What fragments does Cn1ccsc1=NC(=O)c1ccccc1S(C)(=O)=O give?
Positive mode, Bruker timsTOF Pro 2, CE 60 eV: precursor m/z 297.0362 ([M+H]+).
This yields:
mz:76.031 int:43, mz:80.026 int:23, mz:81.034 int:52, mz:91.054 int:20, mz:92.026 int:42, mz:97.010 int:20, mz:104.026 int:100, mz:110.037 int:18, mz:115.033 int:25, mz:120.021 int:18, mz:151.993 int:72, mz:183.012 int:78
CCS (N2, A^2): 157.3
